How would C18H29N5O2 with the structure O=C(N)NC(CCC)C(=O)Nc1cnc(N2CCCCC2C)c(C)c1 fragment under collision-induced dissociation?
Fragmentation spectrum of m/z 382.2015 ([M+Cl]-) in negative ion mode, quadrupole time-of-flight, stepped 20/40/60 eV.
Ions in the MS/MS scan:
- intense [> 30 %]: 303.2188 [C17H27N4O-]
- moderate [5–30 %]: 346.2310 204.1542 304.1991 141.0687 [C6H9N2O2-]
